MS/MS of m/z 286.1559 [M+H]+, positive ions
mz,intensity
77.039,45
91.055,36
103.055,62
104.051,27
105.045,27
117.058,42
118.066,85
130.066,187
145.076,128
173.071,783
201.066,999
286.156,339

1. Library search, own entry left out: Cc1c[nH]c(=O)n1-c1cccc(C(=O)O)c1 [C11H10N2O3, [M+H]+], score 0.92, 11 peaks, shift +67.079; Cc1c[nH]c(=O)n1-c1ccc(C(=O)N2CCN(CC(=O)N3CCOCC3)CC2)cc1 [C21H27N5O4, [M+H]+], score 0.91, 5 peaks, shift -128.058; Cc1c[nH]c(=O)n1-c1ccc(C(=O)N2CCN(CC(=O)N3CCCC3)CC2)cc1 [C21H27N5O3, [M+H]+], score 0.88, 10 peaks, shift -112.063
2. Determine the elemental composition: C16H19N3O2
3. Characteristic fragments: 77.039 = phenyl
4. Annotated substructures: amide; benzene ring; piperidine; imidazole
5. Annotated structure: C1CCCN(C(=O)c2cccc(-n3c(C)c[nH]c3=O)c2)C1
6. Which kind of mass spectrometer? Bruker timsTOF Pro 2
7. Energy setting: 20/40/60 eV combined
8. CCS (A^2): 168.3
